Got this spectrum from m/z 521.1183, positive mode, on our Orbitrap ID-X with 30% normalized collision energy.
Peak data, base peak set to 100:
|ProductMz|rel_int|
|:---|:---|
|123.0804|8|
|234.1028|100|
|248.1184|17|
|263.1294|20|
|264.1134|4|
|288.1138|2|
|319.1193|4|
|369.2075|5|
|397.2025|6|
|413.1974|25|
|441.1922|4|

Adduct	[M+H]+
Formula	C26H25BrN4O3
Class	Amino acids, peptides, and analogues
Name	Zaurategrast
Smiles	O=C(O)C(Cc1ccc(Nc2nccc3ccncc23)cc1)NC1=C(Br)C(=O)C12CCCCC2
